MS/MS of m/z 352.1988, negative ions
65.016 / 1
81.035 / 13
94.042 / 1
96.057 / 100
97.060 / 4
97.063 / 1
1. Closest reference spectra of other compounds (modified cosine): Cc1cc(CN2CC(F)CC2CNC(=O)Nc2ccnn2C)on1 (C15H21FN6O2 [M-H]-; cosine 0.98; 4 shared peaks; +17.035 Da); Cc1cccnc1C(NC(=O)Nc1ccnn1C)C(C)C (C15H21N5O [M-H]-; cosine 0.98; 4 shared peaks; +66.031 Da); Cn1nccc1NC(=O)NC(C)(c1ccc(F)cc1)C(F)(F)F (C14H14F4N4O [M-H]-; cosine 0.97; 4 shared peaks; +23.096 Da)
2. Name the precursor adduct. [M+HCOO]-
3. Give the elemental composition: C15H25N5O2
4. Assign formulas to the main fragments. 96.057 C4H6N3-; 81.035 C5H5O-
5. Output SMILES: C1CN(C(=O)CC(C)C)CCC1NC(=O)Nc1ccnn1C
6. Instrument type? Bruker timsTOF Pro 2
7. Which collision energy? 40 eV
8. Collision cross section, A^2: 192.1
